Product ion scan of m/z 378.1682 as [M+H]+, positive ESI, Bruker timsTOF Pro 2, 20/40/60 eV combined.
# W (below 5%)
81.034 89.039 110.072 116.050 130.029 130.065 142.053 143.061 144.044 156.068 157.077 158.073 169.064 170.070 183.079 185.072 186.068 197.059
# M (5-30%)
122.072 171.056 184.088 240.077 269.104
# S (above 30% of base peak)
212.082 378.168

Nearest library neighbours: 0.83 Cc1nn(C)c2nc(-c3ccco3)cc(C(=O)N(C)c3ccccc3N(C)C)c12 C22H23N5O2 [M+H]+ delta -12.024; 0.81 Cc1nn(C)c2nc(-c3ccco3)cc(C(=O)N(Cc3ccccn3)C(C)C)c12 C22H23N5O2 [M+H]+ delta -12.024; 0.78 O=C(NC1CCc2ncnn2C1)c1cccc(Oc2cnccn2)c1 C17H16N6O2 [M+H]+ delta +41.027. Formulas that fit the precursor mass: C19H19N7O2 (+2.4 ppm), C13H26F3N3O4S (+3.5 ppm), C15H27ClF3NO4 (+7.6 ppm); 86 CHNOPSFCl formulas within 10 ppm. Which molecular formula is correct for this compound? C19H19N7O2. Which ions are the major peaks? 269.104 C14H13N4O2+, 240.077 C13H10N3O2+, 212.082 C12H10N3O+, 184.088 C11H10N3+, 122.072 C6H8N3+. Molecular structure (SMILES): o1cccc1-c1cc(C(=O)NCc2nnc3n2CCC3)c2c(C)nn(C)c2n1.
